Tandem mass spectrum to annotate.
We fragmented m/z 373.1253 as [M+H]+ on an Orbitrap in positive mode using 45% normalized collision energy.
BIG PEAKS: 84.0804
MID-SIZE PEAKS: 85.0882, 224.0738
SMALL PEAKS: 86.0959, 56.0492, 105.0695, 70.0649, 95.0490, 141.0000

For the [M+H]+ case the neutral comes to 373.1253 - 1.0073 = 372.1180 Da.
62 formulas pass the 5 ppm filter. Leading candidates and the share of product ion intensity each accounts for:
C14H18F2N6O2S +0.1 ppm, 100%
C16H24N2O4S2 +0.7 ppm, 100%
C12H20F3N4O4P +1.6 ppm, 100%
Both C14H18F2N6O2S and C16H24N2O4S2 rationalize the MS/MS pattern to the same extent, and the correct formula is C16H24N2O4S2 (+0.7 ppm, RDBE 6).
Main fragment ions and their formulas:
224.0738 C11H14NO2S+, loss of C5H11NO2S
86.0959 C5H12N+, loss of C11H13NO4S2
85.0882 C5H11N+, loss of C11H14NO4S2
84.0804 C5H10N+, loss of C11H15NO4S2; tetrahydropyridinium (piperidine type)
These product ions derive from O=S(=O)(c1cccc(S(=O)(=O)N2CCCCC2)c1)N1CCCCC1, molecular formula C16H24N2O4S2.
